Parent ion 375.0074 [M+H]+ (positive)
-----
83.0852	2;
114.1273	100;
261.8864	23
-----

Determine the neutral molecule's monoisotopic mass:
373.9993
Which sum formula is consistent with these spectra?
C14H20Br2N2
Propose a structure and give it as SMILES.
C1CCCC(N(C)Cc2cc(Br)cc(Br)c2N)C1
Identify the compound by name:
bromhexine
Instrument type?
Orbitrap ID-X
Energy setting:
30% (normalized)
